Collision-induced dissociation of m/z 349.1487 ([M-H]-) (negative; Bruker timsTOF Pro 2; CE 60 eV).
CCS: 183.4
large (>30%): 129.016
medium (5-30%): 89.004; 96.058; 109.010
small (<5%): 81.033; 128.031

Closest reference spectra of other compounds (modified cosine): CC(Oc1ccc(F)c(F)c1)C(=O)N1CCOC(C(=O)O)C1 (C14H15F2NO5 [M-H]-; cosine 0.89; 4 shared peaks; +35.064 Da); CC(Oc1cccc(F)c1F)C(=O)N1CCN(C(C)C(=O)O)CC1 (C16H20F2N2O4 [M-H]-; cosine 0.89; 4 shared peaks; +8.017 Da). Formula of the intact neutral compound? C17H20F2N4O2. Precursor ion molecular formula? C17H19F2N4O2-. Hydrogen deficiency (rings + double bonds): 9. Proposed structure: CCc1nc2n(n1)CCCC2NC(=O)C(C)Oc1ccc(F)c(F)c1.
